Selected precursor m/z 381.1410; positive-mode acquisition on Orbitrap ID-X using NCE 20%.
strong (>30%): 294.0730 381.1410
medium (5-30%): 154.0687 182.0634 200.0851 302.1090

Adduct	[M+H]+
Formula	C17H24N4O2S2
Fragments	294.0730 C13H16N3OS2+, 200.0851 C8H14N3OS+, 182.0634 C9H12NOS+, 154.0687 C8H12NS+
Smiles	CC(C)(C)c1nc(CC(=O)Nc2nc(CN3CCOCC3)cs2)cs1
